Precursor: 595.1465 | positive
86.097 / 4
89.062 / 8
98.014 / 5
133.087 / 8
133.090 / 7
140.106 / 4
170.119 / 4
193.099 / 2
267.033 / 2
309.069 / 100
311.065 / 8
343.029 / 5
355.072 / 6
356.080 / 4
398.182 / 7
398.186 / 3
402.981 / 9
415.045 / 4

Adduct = [2M+Na]+
Formula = C15H14N2O2S
Smiles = O=C(Cc1cccs1)Nc1ccc2c(c1)CCC(=O)N2
Instrument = Bruker timsTOF Pro 2
Collision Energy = 20/40/60 eV combined
Ccs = 238.7
